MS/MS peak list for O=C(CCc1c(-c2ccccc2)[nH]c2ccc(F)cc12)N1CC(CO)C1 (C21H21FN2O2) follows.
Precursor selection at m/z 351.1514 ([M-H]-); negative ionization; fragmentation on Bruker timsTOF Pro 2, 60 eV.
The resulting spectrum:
71.0508	339	C4H7O-
84.0456	721	C4H6NO-
98.0611	999	C5H8NO-
147.0459	108
263.0345	21
Ion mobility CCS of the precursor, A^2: 186.6
